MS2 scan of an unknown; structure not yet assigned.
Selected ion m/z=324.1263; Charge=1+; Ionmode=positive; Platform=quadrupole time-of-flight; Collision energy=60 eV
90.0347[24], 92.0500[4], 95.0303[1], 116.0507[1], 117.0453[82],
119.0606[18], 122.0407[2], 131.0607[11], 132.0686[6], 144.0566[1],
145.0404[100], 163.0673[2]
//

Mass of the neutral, [M+H]+ basis: 324.1263 - 1.0073 = 323.1190 Da
Accurate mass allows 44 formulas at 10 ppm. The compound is C17H14FN5O (+2.4 ppm, 13 rings plus double bonds).
Diagnostic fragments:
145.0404 C8H5N2O+, loss of C9H10FN3
131.0607 C8H7N2+, loss of C9H8FN3O
119.0606 C7H7N2+, loss of C10H8FN3O
92.0500 C6H6N+, loss of C11H9FN4O
Substructure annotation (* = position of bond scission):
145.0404 *C(=O)c1c[nH]c2ncccc12
131.0607 *CNc1cccc(*)c1C#N
119.0606 *c1c[nH]c2ncccc12
It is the C17H14FN5O compound drawn as N#Cc1c(F)cccc1NCCNC(=O)c1c[nH]c2ncccc12.
